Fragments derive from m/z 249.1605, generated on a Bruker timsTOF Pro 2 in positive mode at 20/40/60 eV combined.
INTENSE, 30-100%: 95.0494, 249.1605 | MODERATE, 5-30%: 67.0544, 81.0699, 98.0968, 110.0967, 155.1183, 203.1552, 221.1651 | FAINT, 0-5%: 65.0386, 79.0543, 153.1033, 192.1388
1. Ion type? [M+H]+
2. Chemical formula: C14H20N2O2
3. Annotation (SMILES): O=C1CN(C(=O)C2=CCCC2)C2CCCCC2N1
